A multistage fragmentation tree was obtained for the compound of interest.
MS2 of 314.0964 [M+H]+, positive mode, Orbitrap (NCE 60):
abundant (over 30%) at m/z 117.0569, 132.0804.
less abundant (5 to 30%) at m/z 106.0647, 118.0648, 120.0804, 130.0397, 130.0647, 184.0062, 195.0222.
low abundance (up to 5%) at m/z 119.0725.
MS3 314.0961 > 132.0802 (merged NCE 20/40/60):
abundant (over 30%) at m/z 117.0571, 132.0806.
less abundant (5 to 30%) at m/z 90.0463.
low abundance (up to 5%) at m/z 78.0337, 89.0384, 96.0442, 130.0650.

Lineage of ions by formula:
C16H16N3O2S+ -(C7H6N2O2S)-> C9H10N+
FORMULA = C16H15N3O2S
SMILES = O=S1(=O)N=C(N2CCC(c3ccccn3)C2)c2ccccc21
